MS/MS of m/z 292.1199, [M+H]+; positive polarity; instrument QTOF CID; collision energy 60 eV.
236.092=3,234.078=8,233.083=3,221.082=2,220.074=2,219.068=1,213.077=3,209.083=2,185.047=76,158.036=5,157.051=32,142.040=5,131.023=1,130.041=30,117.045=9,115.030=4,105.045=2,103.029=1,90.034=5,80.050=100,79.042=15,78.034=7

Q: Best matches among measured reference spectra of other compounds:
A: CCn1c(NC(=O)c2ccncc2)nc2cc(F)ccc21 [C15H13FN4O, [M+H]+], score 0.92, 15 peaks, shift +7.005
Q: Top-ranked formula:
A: C16H13N5O
Q: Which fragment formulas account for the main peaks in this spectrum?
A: 185.047 C9H5N4O+; 157.051 C8H5N4+; 80.050 C5H6N+
Q: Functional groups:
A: amide, nitrile, benzene ring, pyridine, imidazole
Q: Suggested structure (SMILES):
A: CCn1c(NC(=O)c2ccncc2)nc2cc(C#N)ccc21
